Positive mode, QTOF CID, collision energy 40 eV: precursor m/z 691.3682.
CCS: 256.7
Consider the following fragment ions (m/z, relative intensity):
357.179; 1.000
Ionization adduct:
[2M+Na]+
What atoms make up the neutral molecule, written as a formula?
C18H26N2O4
Assign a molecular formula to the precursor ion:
C36H52N4NaO8+
What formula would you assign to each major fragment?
357.179 C18H26N2NaO4+
